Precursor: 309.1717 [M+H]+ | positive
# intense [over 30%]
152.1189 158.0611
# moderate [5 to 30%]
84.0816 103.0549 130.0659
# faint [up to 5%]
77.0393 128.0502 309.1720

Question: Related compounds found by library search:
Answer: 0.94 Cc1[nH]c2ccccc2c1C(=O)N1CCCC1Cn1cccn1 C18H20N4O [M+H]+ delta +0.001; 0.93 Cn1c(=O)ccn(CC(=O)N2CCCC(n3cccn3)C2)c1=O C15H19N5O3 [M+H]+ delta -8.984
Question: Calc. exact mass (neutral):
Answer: 308.1637
Question: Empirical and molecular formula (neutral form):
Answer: C18H20N4O
Question: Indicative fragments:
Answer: 130.0659 = indolylmethyl (quinolinium); 84.0816 = tetrahydropyridinium (piperidine type); 77.0393 = phenyl
Question: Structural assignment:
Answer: C1CC(n2cccn2)CN(C(=O)c2c(C)[nH]c3ccccc23)C1
Question: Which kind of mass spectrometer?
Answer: Bruker timsTOF Pro 2
Question: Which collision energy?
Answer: stepped 20/40/60 eV
Question: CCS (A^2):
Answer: 168.4
